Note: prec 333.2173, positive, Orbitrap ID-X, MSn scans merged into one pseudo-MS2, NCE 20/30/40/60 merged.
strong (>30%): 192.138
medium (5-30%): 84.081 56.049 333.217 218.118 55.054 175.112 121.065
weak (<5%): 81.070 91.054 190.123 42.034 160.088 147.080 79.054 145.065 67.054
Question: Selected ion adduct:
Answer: [M+H]+
Question: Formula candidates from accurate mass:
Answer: C19H28N2O3 (+0.1 ppm), C16H29FN2O4 (-3.3 ppm), C14H28F4N2O2 (+4.0 ppm); 10 CHNOPSFCl formulas within 5 ppm
Question: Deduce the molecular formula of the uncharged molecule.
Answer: C19H28N2O3
Question: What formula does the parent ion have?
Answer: C19H29N2O3+
Question: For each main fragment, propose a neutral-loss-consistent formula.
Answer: 218.118 C13H16NO2+; 192.138 C12H18NO+; 84.081 C5H10N+; 56.049 C3H6N+; 55.054 C4H7+
Question: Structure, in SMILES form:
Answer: COc1cccc(C2CCN(C(=O)NC3CCC(O)CC3)CC2)c1
